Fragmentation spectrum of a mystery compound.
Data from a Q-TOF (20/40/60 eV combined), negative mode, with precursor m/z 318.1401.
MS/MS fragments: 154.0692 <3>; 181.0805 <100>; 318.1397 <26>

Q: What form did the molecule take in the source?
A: [M-H]-
Q: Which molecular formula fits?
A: C15H21N5OS
Q: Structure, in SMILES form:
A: O=C(NCCn1cccn1)Nc1nc2c(s1)CCCCCC2
